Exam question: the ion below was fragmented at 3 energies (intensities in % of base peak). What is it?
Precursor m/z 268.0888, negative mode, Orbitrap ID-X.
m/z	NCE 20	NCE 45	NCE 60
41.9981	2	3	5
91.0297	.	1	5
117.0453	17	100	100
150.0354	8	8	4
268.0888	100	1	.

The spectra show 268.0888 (C15H11FN3O-) as the strongest signal at low energy, with 117.0453 (C7H5N2-) taking its place at high energy.
Precursor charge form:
[M-H]-
Formula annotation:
C15H12FN3O
Structure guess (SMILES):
Cc1cc(F)ccc1NC(=O)c1ccc2nccn2c1
